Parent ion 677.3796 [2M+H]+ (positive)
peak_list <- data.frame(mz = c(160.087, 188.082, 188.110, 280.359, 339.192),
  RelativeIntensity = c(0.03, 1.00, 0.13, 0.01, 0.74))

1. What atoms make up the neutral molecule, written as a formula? C18H22N6O
2. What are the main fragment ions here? 339.192 C18H23N6O+, 188.082 C10H10N3O+
3. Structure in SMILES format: CN(C)c1nc2cc(C(=O)N3CCCCC3c3cc[nH]n3)ccc2[nH]1
4. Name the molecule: N,N-dimethyl-5-[2-(1H-pyrazol-3-yl)piperidine-1-carbonyl]-1H-1,3-benzodiazol-2-amine
5. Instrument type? Bruker timsTOF Pro 2
6. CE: 40 eV
7. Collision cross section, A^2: 258.0
